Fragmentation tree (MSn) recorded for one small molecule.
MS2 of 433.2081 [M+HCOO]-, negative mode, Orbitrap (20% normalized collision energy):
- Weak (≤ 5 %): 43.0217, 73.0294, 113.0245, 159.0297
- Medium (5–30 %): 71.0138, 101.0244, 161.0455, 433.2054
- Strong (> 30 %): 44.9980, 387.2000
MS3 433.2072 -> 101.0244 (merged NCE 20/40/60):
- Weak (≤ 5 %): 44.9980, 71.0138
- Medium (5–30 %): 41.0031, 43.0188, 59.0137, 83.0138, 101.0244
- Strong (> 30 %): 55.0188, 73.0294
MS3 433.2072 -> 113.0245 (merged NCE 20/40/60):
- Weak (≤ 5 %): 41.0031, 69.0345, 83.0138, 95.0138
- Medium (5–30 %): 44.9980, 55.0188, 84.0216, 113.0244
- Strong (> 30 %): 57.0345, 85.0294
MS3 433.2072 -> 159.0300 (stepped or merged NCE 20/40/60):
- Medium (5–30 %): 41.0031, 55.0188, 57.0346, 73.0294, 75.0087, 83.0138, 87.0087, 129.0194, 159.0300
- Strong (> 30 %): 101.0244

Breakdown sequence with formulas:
C20H33O10- -(C16H28O7)-> C4H5O3-
C20H33O10- -(C15H28O7)-> C5H5O3-
C20H33O10- -(C14H26O5)-> C6H7O5-
Write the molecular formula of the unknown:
C19H32O8
Superclass/class:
Terpene glycosides
Give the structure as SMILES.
CC(=O)CCC1=C(C)C(OC2OC(CO)C(O)C(O)C2O)C(O)CC1(C)C
